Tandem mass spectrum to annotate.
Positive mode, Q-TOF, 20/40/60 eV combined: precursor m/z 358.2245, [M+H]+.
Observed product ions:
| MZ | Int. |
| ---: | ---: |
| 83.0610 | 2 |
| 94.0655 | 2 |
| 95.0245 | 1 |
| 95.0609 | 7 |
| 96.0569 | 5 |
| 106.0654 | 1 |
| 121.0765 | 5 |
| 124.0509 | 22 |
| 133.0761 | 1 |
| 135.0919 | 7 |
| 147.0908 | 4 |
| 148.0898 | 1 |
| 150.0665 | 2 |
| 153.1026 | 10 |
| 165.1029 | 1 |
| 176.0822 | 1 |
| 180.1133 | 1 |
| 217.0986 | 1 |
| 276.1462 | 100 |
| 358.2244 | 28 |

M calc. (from [M+H]+): 358.2245 - 1.0073 = 357.2172 Da
Elemental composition C19H27N5O2 (+2.1 ppm, RDBE 9), picked from 29 formulas within 10 ppm.
Here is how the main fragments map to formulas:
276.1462 C13H18N5O2+, loss of C6H10
153.1026 C8H13N2O+, loss of C11H15N3O
135.0919 C8H11N2+, loss of C11H17N3O2
124.0509 C5H6N3O+, loss of C14H22N2O
121.0765 C7H9N2+, loss of C12H19N3O2
96.0569 C4H6N3+, loss of C15H22N2O2
95.0609 C5H7N2+, loss of C14H21N3O2
On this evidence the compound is [(3S,4R)-1-[6-(cyclohexyloxy)pyrazin-2-yl]-4-(1-methyl-1H-pyrazol-4-yl)pyrrolidin-3-yl]methanol (C19H27N5O2), SMILES Cn1cc(C2CN(c3cncc(OC4CCCCC4)n3)CC2CO)cn1.
